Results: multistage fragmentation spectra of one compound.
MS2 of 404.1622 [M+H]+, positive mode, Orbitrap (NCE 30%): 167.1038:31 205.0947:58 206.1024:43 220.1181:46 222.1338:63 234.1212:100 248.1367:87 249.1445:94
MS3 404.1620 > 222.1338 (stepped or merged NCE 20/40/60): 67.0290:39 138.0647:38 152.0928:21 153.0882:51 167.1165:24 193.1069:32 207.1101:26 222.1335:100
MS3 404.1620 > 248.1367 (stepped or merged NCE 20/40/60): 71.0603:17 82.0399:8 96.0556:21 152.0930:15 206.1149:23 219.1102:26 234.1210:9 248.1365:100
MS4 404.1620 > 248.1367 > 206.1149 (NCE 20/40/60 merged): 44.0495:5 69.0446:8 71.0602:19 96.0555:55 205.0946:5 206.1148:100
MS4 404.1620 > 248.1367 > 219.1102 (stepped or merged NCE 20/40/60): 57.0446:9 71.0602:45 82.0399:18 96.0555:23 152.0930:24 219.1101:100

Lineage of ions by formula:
C16H22N9O2S+ -(C7H8O2S)-> C9H14N9+ -(CH2N2)-> C8H12N7+
C16H22N9O2S+ -(C7H8O2S)-> C9H14N9+ -(CH3N)-> C8H11N8+
1. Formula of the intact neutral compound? C16H21N9O2S
2. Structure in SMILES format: Cc1ccc(S(=O)(=O)N(c2nc(N(C)C)nc(N(C)C)n2)n2cnnc2)cc1
